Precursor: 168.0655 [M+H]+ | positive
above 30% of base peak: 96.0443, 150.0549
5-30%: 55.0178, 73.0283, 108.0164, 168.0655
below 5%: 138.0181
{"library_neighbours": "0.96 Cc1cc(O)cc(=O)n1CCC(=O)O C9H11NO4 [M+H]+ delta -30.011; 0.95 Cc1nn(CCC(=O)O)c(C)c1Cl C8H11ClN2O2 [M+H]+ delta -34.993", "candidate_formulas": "C8H9NO3 (-0.1 ppm), C6H11F2NS (+1.2 ppm)", "formula": "C8H9NO3", "rdbe": "5", "groups": "carboxylic acid; pyridine", "smiles": "O=C(O)CCn1ccccc1=O", "name": "3-(2-oxopyridin-1(2H)-yl)propanoic acid", "instrument": "Orbitrap ID-X", "collision_energy": "NCE 20"}
